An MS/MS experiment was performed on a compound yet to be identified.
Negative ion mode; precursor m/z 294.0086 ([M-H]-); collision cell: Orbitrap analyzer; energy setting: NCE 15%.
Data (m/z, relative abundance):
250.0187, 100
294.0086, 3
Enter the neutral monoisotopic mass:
295.0167
Label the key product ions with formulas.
250.0187 C13H10Cl2N-
Determine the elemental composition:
C14H11Cl2NO2
Can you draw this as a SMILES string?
O=C(O)Cc1ccccc1Nc1c(Cl)cccc1Cl
Proper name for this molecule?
diclofenac
